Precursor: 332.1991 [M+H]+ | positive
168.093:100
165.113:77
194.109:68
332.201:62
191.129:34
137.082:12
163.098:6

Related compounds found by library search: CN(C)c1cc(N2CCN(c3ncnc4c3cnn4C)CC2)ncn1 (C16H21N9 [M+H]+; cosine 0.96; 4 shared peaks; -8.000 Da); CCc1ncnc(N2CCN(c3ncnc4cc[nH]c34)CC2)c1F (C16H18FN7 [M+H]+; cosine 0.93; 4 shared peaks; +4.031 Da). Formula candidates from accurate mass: C16H22FN7 (-0.8 ppm), C11H25N9OS (+4.7 ppm), C15H26F5NO (-4.9 ppm); 11 CHNOPSFCl formulas within 5 ppm. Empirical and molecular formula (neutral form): C16H22FN7. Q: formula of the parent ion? C16H23FN7+. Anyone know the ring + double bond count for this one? 9. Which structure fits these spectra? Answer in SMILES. C1CN(c2ccnc(NCC)n2)CCN1c1ncnc(CC)c1F. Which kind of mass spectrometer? Orbitrap ID-X. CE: NCE 45.
